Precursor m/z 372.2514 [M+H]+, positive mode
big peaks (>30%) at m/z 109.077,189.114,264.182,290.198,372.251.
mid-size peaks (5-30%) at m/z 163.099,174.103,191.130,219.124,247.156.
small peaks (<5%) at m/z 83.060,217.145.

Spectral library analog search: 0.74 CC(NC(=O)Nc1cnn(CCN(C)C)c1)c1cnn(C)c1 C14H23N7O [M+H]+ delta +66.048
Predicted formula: C19H29N7O
Total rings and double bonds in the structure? 9
Substructure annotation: amide, secondary amine, pyrrolidine, imidazole, pyrimidine
Annotated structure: Cc1nc(C(=O)N(C)C)nc(N2CCC(NC(C)c3nccn3C)C2)c1C
MS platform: Bruker timsTOF Pro 2
Collision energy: stepped 20/40/60 eV
Collision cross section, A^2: 189.4
